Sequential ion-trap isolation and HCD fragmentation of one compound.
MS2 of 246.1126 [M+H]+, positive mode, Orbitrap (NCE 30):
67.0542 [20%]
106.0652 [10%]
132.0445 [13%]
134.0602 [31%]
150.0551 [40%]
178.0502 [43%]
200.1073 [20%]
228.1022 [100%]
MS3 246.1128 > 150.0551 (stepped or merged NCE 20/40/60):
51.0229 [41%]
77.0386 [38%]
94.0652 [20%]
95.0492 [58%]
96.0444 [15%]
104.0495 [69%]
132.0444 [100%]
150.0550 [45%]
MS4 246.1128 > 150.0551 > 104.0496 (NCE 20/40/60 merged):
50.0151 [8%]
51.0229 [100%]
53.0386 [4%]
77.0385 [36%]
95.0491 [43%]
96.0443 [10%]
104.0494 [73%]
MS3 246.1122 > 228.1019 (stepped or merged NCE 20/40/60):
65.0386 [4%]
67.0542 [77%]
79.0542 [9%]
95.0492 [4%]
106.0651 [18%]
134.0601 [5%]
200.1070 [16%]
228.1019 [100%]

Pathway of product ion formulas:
C14H16NO3+ -(C6H8O)-> C8H8NO2+ -(CH2O2)-> C7H6N+
C14H16NO3+ -(H2O)-> C14H14NO2+
FORMULA	C14H15NO3
SMILES	C(=O)(Nc1ccc(C)c(C(=O)O)c1)C1CC=CC1
